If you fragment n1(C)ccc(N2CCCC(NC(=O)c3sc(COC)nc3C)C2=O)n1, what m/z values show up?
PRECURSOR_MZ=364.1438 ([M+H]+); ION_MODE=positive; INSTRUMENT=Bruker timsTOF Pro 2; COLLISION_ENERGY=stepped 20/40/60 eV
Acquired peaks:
low abundance [<5%] | 112.0219 / 165.1135 / 188.1064 / 193.1091 / 259.1012 / 314.1064 / 334.1174
less abundant [5-30%] | 108.0559 / 110.0718 / 142.0326 / 172.0237 / 178.0978 / 221.1035 / 287.0963 / 346.1331
abundant [>30%] | 98.0605 / 150.1032 / 170.0277 / 332.1183 / 364.1449
